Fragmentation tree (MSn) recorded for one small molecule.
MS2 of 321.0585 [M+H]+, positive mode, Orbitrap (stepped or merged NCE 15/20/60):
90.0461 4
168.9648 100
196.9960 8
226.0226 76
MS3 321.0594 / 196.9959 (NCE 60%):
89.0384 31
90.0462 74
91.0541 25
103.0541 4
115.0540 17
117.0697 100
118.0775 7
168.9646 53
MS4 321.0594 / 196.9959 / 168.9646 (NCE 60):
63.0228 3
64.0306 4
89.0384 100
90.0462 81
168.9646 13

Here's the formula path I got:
C15H18BrN2O+, minus C6H8N2O gives C9H10Br+, minus C2H4 gives C7H6Br+
- Formula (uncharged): C15H17BrN2O
- What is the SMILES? CC(CNCc1ccc(Br)cc1)Oc1ccccn1
- Name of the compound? N-(4-bromobenzyl)-2-(pyridin-2-yloxy)propan-1-amine
